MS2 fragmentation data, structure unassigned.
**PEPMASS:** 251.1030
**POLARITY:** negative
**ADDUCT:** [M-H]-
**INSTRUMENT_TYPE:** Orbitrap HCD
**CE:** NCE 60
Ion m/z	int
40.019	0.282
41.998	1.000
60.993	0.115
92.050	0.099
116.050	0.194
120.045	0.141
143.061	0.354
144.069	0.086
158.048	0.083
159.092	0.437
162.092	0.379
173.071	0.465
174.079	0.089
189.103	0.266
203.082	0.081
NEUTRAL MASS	252.1110
PRECURSOR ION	C12H15N2O4-
FRAGMENTS	173.071 C10H9N2O-, 159.092 C10H11N2-, 41.998 CNO-
DIAGNOSTIC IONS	41.998 = cyanate
FORMULA	C12H16N2O4
RDBE	6
GROUPS	carboxylic acid, amide, alcohol, aniline nitrogen, benzene ring
SMILES	CN(C)c1cccc(C(=O)NC(CO)C(=O)O)c1
